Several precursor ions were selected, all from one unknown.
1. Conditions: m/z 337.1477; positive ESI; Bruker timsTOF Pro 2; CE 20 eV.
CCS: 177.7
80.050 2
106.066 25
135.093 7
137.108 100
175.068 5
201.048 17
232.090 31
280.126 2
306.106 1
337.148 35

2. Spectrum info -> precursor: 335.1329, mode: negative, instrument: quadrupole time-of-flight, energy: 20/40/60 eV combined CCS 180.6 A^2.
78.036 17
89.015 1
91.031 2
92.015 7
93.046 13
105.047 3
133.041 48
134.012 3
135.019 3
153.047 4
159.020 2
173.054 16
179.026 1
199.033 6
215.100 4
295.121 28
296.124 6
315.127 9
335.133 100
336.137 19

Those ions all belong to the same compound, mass 336.1404 from 337.1477 as [M+H]+; 336.1402 from 335.1329 as [M-H]-.
{"formula": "C16H18F2N4O2", "fragments": "from the [M+H]+ precursor, 232.090 C9H12F2N3O2+; 201.048 C8H7F2N2O2+; 175.068 C7H9F2N2O+", "smiles": "CC(c1ccncc1)N(C)C(=O)Nc1cccc(OCC(F)F)n1"}
